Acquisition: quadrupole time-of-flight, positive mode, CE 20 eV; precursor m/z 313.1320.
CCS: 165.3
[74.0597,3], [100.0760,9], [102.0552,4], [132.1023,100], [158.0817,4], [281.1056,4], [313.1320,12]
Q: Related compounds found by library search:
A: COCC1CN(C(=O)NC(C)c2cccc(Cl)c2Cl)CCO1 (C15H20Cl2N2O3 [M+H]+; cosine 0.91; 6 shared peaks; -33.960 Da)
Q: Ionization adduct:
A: [M+H]+
Q: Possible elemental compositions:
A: C15H21ClN2O3 (+2.1 ppm), C10H22Cl2N6O (+4.8 ppm), C8H17F5N4O3 (+8.5 ppm), C9H19F2N6O2P (-8.9 ppm), C10H19ClF2N6O (-9.5 ppm); 41 CHNOPSFCl formulas within 10 ppm
Q: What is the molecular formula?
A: C15H21ClN2O3
Q: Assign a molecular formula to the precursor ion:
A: C15H22ClN2O3+
Q: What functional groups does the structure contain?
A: methoxy, urea, benzene ring, morpholine, aryl chloride
Q: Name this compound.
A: N-[2-(2-chlorophenyl)ethyl]-2-(methoxymethyl)morpholine-4-carboxamide
Q: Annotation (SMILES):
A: COCC1CN(C(=O)NCCc2ccccc2Cl)CCO1
